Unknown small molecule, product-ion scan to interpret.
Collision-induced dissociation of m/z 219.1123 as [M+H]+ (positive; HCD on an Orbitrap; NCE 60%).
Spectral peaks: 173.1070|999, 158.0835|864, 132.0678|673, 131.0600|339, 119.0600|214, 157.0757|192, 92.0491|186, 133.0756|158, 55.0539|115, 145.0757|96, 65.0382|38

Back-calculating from [M+H]+, 219.1123 - 1.0073 yields a neutral mass of 218.1050 Da.
Q: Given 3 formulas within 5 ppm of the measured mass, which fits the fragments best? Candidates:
C7H15ClN6 +1.6 ppm, 4%
C12H14N2O2 -2.3 ppm, 100%
C7H14F4N2O +3.7 ppm, 0%
The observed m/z 173.1070 matches C11H13N2+, which is contained in C12H14N2O2 and absent from C7H15ClN6.
Formula C12H14N2O2 matches the most product ion signal (-2.3 ppm, 7 rings plus double bonds).
Candidate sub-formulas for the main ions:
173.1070 C11H13N2+, loss of formic acid (or H2O + CO) (CH2O2)
158.0835 C10H10N2+, loss of C2H5O2
157.0757 C10H9N2+, loss of C2H6O2
145.0757 C9H9N2+, loss of C3H6O2
133.0756 C8H9N2+, loss of C4H6O2
132.0678 C8H8N2+, loss of C4H7O2
131.0600 C8H7N2+, loss of C4H8O2
119.0600 C7H7N2+, loss of C5H8O2
55.0539 C4H7+, loss of C8H8N2O2
Q: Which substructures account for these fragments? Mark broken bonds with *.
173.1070 *C(C)(C)Cc1nc2ccccc2[nH]1
133.0756 *Cc1nc2ccccc2[nH]1
132.0678 *Cc1nc2ccccc2[nH]1
131.0600 *Cc1nc2ccccc2[nH]1
The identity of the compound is CC(C)(Cc1nc2ccccc2[nH]1)C(=O)O, formula C12H14N2O2.
